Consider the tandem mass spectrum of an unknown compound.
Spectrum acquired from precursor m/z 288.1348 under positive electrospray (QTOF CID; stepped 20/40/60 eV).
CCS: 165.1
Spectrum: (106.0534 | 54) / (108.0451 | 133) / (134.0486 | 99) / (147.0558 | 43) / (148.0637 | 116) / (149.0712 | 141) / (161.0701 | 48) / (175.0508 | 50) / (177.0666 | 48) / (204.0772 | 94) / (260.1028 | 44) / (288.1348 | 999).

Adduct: [M+H]+
Formula: C15H17N3O3
Smiles: COc1ccn2c(C(=O)N3CCOCC34CC4)cnc2c1
